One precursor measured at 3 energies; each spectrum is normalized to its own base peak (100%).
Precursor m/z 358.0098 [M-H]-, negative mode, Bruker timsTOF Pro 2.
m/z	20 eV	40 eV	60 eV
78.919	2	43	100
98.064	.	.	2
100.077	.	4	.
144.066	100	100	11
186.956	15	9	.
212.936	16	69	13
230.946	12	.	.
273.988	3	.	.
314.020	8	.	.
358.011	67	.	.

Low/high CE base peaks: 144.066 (C6H10NO3-) / 78.919 (Br-).
Deduce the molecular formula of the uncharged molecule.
C14H15BrFNO4
Write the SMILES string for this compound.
O=C(O)CC1CN(C(=O)Cc2ccc(F)c(Br)c2)CCO1
